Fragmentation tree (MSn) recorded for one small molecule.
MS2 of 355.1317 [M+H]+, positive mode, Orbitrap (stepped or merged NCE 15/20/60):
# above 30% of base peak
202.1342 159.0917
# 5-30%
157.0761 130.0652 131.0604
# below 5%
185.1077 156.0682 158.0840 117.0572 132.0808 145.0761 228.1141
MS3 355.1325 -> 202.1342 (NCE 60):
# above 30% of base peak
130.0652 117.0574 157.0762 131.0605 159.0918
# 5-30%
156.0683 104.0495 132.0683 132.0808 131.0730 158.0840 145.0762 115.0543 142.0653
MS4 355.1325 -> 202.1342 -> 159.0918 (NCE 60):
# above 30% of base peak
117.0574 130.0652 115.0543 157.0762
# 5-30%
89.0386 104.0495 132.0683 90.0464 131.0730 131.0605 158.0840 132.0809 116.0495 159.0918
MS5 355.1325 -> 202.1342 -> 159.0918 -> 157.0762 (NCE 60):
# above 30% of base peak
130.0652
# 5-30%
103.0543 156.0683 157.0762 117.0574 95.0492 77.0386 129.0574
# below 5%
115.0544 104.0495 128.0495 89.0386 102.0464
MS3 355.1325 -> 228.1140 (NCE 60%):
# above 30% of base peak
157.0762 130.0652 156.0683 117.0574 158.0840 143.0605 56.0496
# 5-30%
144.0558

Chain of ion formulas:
C19H20ClN4O+ -(C7H4ClNO)-> C12H16N3+ -(C2H5N)-> C10H11N2+ -(H2)-> C10H9N2+
C19H20ClN4O+ -(C6H6ClN)-> C13H14N3O+
1. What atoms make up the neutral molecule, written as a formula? C19H19ClN4O
2. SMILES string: c12cc[nH]c1cccc2N1CCN(C(=O)Nc2ccc(Cl)cc2)CC1
